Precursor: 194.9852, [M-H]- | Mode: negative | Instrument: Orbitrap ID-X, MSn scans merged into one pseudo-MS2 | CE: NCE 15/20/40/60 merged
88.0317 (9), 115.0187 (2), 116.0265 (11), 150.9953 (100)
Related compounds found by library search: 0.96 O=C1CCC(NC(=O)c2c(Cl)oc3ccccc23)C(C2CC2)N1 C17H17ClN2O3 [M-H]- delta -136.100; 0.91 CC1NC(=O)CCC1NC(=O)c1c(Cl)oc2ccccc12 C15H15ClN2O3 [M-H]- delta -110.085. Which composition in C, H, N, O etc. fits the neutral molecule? C9H5ClO3. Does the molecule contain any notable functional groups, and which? carboxylic acid, benzene ring, furan, aryl chloride. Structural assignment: O=C(O)c1c(Cl)oc2ccccc12.
